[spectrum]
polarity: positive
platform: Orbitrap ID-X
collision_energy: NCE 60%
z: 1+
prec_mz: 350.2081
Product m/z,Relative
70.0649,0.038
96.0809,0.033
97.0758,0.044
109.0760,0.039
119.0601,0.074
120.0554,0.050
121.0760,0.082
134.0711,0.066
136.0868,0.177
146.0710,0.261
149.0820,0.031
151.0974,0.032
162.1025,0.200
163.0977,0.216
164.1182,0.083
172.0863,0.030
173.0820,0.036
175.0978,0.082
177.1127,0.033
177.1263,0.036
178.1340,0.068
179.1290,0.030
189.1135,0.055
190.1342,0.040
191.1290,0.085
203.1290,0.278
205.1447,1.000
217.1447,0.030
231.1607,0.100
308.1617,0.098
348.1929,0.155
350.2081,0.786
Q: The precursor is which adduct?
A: [M+H]+
Q: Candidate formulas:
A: C11H27N9O2S (-0.1 ppm), C11H24F5N7 (-1.5 ppm), C19H23N7 (-1.9 ppm), C13H28ClN7O2 (+4.4 ppm), C12H28N7O3P (+4.9 ppm); 13 CHNOPSFCl formulas within 5 ppm
Q: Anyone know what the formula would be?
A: C19H23N7
Q: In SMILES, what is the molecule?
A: Cc1cc(N2CCN(c3cnccc3C#N)CC2)nc(N2CCCC2)n1
